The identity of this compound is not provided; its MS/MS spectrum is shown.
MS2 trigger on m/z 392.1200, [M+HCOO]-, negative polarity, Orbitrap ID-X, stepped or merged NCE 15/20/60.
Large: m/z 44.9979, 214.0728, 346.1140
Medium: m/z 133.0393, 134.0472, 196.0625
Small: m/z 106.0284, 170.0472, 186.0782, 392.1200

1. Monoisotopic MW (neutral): 347.1230
2. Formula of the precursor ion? C16H18N5O7-
3. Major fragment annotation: 346.1140 C15H16N5O5-, 214.0728 C10H8N5O-, 196.0625 C10H6N5-, 134.0472 C5H4N5-, 133.0393 C5H3N5-
4. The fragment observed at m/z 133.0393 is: C5H3N5-
5. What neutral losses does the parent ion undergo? CH2O2 (formic acid from the adduct) to 346.1140
6. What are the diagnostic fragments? 134.0472 = deprotonated adenine
7. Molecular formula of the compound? C15H17N5O5
8. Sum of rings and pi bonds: 10
9. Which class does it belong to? Nucleosides, nucleotides, and analogues > Purine nucleosides
10. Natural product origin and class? Alkaloids > Pseudoalkaloids
11. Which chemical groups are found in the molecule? alcohol, furan, imidazole, pyrimidine
12. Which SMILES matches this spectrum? OCC1OC(n2cnc3c(NCc4ccco4)ncnc32)C(O)C1O
13. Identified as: Kinetin riboside
14. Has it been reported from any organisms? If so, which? Cocos nucifera
